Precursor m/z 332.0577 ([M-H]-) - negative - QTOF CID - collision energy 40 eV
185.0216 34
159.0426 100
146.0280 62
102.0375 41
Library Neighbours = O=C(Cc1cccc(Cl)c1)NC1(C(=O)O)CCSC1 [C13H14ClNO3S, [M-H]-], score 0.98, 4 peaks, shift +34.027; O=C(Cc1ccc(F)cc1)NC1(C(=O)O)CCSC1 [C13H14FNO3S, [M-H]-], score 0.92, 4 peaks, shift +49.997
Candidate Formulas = C12H8F5N5O (+0.2 ppm), C14H14F3NO3S (+1.0 ppm), C7H14F3N7OS2 (-1.1 ppm), C9H17F2N3O4S2 (+6.4 ppm); 82 CHNOPSFCl formulas within 10 ppm
Formula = C14H14F3NO3S
Smiles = O=C(Cc1ccc(C(F)(F)F)cc1)NC1(C(=O)O)CCSC1
